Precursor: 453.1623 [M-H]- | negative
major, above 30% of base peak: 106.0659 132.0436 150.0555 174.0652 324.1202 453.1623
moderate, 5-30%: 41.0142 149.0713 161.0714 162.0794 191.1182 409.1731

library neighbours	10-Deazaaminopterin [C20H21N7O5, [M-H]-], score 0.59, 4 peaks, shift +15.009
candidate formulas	C24H27F4O2P (+2.4 ppm), C20H22N8O5 (-3.8 ppm), C23H26N4O4S (+4.6 ppm); 127 CHNOPSFCl formulas within 5 ppm
formula	C20H22N8O5
neutral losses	CO2 (carbon dioxide) to 409.1731
smiles	CN(Cc1cnc2nc(N)nc(N)c2n1)c1ccc(C(=O)NC(CCC(=O)O)C(=O)O)cc1
name	methotrexate
instrument	Orbitrap ID-X, MSn scans merged into one pseudo-MS2
collision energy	stepped or merged NCE 20/30/40/60
